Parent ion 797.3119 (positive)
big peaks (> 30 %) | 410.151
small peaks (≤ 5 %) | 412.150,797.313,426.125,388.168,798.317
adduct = [2M+Na]+
formula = C20H25N3O3S
precursor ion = C40H50N6NaO6S2+
instrument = Bruker timsTOF Pro 2
collision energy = 20 eV
ccs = 268.3
